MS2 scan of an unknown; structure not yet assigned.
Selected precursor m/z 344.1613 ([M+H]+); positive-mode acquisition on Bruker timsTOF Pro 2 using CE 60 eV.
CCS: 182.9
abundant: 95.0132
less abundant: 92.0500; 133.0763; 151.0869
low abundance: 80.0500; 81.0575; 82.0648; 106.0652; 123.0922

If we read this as [M+H]+, the neutral should be 344.1613 - 1.0073 = 343.1540 Da.
50 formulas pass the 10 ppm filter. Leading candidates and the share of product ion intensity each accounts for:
C11H21N9O2S +0.4 ppm, 100%
C15H22FN3O5 -0.9 ppm, 100%
C18H21N3O4 +2.4 ppm, 100%
C18H22ClN5 -6.8 ppm, 100%
Fragment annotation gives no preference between C18H21N3O4 and C18H22ClN5; C18H21N3O4 is the formula (+2.4 ppm, RDBE 10).
Fragment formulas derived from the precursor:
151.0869 C8H11N2O+, loss of C10H11NO3
133.0763 C8H9N2+, loss of C10H13NO4
123.0922 C7H11N2+, loss of C11H11NO4
95.0132 C5H3O2+, loss of C13H19N3O2
92.0500 C6H6N+, loss of C12H16N2O4
81.0575 C5H7N+, loss of C13H15N2O4
80.0500 C5H6N+, loss of C13H16N2O4
Annotated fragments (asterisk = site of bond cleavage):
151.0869 *N1CCOc2nc(C)ccc21
95.0132 *C(=O)c1ccco1
92.0500 *c1ccc(C)nc1*
Formula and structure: C18H21N3O4; Cc1ccc2c(n1)OCCN2C(=O)C(NC(=O)c1ccco1)C(C)C
